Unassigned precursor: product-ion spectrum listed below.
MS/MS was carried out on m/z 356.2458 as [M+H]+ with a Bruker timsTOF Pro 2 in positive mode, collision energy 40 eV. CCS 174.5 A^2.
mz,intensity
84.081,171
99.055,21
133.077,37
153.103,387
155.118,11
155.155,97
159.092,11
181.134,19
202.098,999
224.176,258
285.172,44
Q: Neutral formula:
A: C20H29N5O
Q: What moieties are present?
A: tertiary amine; urea; benzene ring; pyrrolidine; imidazole
Q: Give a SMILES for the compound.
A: C(=O)(NCCn1c(C)nc2ccccc21)N1CCCC1CN1CCCC1
